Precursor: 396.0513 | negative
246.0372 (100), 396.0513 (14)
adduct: [M-H]-
candidate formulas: C14H21FNO5PS2 (+0.7 ppm), C11H17ClF4N3O4P (+1.1 ppm), C18H14F3NO4S (-2.5 ppm), C12H19ClF3NO6S (+3.0 ppm), C16H16FN3O4S2 (+4.9 ppm); 96 CHNOPSFCl formulas within 5 ppm
formula: C18H14F3NO4S
fragments: 246.0372 C13H6F2NO2-
groups: amide, alcohol, benzene ring, furan, thiophene, trifluoromethyl
smiles: O=C(NCC(O)c1ccc(-c2cccs2)o1)c1ccc(OC(F)(F)F)cc1
instrument: Orbitrap ID-X
collision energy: NCE 20
